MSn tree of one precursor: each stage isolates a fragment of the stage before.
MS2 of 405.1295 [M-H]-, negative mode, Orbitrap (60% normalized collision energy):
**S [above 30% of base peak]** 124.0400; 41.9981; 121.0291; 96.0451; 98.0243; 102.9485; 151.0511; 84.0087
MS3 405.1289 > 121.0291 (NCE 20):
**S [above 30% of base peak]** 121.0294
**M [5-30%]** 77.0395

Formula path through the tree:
C19H21N2O8- -(C12H16N2O6)-> C7H5O2-
FORMULA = C19H22N2O8
CLASS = Benzoic acids and derivatives
SMILES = C=C1CCOC2(C(O)C(C)(O)COC(=O)c3ccccc3)NC(=O)C1(O)NC2=O
NAME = Bicyclomycin benzoate
